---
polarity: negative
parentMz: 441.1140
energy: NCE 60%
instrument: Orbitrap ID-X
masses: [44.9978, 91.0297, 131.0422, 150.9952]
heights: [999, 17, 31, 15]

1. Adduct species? [M+HCOO]-
2. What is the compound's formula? C18H19ClF2N4O2
